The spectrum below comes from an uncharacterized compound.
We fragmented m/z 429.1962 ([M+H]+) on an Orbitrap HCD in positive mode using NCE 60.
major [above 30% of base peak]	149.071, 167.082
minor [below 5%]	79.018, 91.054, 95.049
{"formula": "C22H28N4O3S", "smiles": "O=C(c1cc2n(n1)CCCC2)N1CCN(S(=O)(=O)c2ccc3c(c2)CCCC3)CC1"}
